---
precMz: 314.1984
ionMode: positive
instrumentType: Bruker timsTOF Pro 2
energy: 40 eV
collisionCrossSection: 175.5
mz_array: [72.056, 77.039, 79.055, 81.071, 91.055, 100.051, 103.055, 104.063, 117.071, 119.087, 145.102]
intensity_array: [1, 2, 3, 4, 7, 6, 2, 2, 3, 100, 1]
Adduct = [M+H]+
Precursor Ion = C17H24N5O+
Formula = C17H23N5O
Smiles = Cc1ccc(C2(CNC(=O)Cn3cnnn3)CCCC2)c(C)c1
